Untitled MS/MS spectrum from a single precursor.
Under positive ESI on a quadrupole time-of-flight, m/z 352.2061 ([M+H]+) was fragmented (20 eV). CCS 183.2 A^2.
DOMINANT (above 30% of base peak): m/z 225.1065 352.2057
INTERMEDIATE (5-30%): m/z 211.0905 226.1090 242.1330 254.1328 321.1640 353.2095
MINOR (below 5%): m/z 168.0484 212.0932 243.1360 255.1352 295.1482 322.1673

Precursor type [M+H]+; M(neutral) = 352.2061 - 1.0073 = 351.1988 Da.
Formula: C18H29N3O2S, +2.2 ppm, RDBE 6 (one of 32 candidates at 10 ppm).
Subformula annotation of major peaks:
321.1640 C17H25N2O2S+, loss of methylamine (CH5N)
254.1328 C12H20N3OS+, loss of C6H10O
242.1330 C11H20N3OS+, loss of C7H10O
225.1065 C11H17N2OS+, loss of C7H13NO
211.0905 C10H15N2OS+, loss of C8H15NO
All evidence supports C18H29N3O2S with the connectivity C1CN(C)C2(CCOCC2)CCN1C(=O)c1sc(CCC)nc1C.
